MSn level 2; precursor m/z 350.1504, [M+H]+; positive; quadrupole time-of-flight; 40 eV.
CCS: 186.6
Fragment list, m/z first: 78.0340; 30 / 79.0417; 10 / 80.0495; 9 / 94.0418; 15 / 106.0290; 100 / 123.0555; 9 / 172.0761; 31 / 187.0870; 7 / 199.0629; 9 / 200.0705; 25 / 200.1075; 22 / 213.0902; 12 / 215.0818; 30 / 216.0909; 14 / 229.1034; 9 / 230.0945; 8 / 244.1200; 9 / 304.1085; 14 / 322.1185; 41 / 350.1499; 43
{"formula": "C20H19N3O3", "smiles": "CCOc1ccc(Oc2cc(CNC(=O)c3ccncc3)ccn2)cc1"}
